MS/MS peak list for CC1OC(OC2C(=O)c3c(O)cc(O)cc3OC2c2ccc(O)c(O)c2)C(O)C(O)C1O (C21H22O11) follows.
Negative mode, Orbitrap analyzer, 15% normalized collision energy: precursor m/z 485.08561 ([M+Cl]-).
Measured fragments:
151.00276	6
285.04041	5
303.05017	17
449.10886	100
